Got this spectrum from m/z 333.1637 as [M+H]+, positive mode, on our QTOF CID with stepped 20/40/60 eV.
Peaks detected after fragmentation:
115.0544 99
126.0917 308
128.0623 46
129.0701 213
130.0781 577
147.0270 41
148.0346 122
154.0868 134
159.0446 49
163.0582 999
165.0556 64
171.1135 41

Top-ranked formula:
C18H24N2O2S
What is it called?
N-(6-methyl-3,4-dihydro-2H-1-benzothiopyran-4-yl)-2-(2-oxopyrrolidin-1-yl)butanamide
SMILES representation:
N1(C(CC)C(=O)NC2CCSc3ccc(C)cc32)CCCC1=O
